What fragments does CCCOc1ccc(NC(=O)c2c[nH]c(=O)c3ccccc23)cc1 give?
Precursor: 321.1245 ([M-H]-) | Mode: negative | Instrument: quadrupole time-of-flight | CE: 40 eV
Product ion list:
pk 107.038 24.0;
pk 143.038 45.7;
pk 144.046 100.0;
pk 171.032 23.2
